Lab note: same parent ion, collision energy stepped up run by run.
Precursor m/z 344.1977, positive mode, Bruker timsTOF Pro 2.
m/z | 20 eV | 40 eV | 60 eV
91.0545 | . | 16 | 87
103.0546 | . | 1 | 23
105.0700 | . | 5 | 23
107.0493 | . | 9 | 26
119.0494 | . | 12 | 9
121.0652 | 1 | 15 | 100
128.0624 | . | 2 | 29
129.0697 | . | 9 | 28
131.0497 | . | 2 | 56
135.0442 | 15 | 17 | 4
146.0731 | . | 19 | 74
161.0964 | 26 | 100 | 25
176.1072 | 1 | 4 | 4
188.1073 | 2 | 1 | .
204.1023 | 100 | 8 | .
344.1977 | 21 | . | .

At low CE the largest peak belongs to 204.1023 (C12H14NO2+); by high CE, 121.0652 (C8H9O+) is largest.
{"adduct": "[M+H]+", "fragments": "204.1023 C12H14NO2+, 161.0964 C11H13O+, 146.0731 C8H8N3+, 131.0497 C9H7O+, 129.0697 C10H9+, 128.0624 C10H8+, 121.0652 C8H9O+, 119.0494 C8H7O+", "formula": "C19H25N3O3", "smiles": "COc1ccc(C2CCN(C(=O)Nc3c(C)noc3C(C)C)C2)cc1"}
